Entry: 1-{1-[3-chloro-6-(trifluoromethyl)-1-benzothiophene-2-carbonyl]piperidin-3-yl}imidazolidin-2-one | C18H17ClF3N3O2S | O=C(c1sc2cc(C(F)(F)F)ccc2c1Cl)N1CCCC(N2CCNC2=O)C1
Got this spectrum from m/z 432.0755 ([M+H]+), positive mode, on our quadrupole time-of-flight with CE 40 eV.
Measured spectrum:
262.954:100.0
346.029:11.6
196.109:6.2
153.103:2.7
291.980:2.3
99.056:2.3
152.120:2.3
CCS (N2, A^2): 193.0
